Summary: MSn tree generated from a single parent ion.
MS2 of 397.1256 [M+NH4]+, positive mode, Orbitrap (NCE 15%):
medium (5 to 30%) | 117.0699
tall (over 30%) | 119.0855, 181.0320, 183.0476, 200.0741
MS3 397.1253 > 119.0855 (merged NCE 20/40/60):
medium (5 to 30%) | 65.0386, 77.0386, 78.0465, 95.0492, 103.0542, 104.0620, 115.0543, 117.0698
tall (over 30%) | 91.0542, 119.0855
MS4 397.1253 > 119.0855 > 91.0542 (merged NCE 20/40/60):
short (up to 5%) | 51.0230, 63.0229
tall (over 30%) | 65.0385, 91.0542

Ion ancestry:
C18H25N2O4S2+ -(C9H14N2O4S2)-> C9H11+ -(C2H4)-> C7H7+
Based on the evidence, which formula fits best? C18H21NO4S2. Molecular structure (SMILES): N(C1CS(=O)(=O)Cc2ccccc21)S(=O)(=O)CCc1ccc(C)cc1.
